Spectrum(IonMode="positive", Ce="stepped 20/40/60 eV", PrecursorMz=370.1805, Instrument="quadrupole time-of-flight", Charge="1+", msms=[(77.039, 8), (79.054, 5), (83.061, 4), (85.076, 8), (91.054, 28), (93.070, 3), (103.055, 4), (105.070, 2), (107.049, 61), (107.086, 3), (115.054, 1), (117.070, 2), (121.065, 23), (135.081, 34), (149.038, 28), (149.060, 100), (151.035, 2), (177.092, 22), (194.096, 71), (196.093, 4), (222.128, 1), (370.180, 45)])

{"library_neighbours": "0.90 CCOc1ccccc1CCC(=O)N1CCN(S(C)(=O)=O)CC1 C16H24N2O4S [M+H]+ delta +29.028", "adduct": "[M+H]+", "neutral_mass": "369.1722", "formula": "C17H27N3O4S", "diagnostic_ions": "91.054 = benzyl/tropylium; 77.039 = phenyl", "groups": "amide; sulfonamide; benzene ring; piperazine", "smiles": "CCOc1ccccc1CCC(=O)N1CCN(S(=O)(=O)N(C)C)CC1"}
